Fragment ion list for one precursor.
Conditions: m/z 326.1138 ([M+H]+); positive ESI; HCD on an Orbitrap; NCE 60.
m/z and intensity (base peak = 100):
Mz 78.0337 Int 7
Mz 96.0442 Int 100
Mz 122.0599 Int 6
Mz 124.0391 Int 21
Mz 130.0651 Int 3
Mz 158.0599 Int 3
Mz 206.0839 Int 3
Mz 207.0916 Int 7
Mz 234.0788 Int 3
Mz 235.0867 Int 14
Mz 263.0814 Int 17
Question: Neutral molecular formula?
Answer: C17H15N3O4
Question: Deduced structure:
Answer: NC(=O)CN1C(=O)C(O)(CC(=O)c2ccccn2)c2ccccc21
